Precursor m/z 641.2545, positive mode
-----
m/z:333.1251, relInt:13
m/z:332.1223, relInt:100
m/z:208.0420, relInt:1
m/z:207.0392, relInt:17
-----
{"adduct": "[2M+Na]+", "neutral_mass": "309.1325", "formula": "C14H19N3O5", "fragments": "332.1223 C14H19N3NaO5+", "rdbe": "7", "instrument": "Bruker timsTOF Pro 2", "collision_energy": "60 eV", "ccs": "243.9"}
